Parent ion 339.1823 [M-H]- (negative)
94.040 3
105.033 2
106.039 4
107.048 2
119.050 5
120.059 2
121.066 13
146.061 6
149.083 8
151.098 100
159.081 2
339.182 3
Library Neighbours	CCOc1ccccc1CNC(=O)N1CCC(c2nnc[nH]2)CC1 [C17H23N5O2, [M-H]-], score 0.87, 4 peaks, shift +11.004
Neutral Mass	340.1899
Formula	C19H24N4O2
Fragments	151.098 C7H11N4-, 149.083 C7H9N4-, 146.061 C9H8NO-, 121.066 C8H9O-, 119.050 C8H7O-
Smiles	CCc1ccc(O)c(C(=O)N2CCC(c3nncn3C3CC3)CC2)c1
Instrument	Bruker timsTOF Pro 2
Collision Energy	60 eV
Ccs	194.9
